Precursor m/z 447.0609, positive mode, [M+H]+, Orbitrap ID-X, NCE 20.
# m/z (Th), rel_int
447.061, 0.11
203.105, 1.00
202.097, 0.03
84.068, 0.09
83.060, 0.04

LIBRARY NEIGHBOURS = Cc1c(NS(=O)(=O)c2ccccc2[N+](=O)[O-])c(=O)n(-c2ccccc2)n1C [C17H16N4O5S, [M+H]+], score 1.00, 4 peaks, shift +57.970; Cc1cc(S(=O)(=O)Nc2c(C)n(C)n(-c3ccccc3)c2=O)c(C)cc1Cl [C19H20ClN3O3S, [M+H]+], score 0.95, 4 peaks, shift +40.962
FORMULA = C19H18N4O3S3
PRECURSOR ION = C19H19N4O3S3+
FRAGMENTS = 203.105 C11H13N3O+, 202.097 C11H12N3O+, 84.068 C4H8N2+, 83.060 C4H7N2+
RDBE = 13
SMILES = CSc1nc2ccc(S(=O)(=O)Nc3c(C)n(C)n(-c4ccccc4)c3=O)cc2s1
